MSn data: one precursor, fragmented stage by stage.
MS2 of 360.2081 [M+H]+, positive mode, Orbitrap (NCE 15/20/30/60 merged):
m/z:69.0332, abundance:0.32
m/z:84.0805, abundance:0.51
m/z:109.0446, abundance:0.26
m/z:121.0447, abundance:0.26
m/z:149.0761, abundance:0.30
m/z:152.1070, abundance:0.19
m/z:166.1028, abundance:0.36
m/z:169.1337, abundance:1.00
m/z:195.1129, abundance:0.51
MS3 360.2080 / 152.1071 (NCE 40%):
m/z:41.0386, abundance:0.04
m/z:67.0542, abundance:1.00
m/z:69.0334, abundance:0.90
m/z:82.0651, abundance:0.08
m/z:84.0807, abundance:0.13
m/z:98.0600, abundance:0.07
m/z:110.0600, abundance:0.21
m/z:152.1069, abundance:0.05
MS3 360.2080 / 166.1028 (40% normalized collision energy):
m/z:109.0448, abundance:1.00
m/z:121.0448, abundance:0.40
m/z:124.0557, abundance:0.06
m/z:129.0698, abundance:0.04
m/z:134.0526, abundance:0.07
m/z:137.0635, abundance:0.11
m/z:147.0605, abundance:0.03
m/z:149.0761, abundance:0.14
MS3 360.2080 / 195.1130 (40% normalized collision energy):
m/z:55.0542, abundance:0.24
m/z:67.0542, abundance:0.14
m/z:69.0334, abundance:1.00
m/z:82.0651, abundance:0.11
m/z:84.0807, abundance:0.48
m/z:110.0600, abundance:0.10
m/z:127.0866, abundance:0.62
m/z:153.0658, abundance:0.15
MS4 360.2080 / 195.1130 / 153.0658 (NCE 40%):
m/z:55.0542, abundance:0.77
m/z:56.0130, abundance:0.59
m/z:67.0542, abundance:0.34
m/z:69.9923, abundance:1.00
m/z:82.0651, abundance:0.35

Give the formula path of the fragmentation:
C20H27FN3O2+, minus C11H13FN2O gives C9H14NO+
C20H27FN3O2+, minus C10H14N2O2 gives C10H13FN+
C20H27FN3O2+, minus C10H12FN gives C10H15N2O2+, minus C3H6 gives C7H9N2O2+
FORMULA	C20H26FN3O2
SMILES	N1(C(=O)C2CC2)CCC(NC(=O)NCC2(c3ccc(F)cc3)CC2)CC1
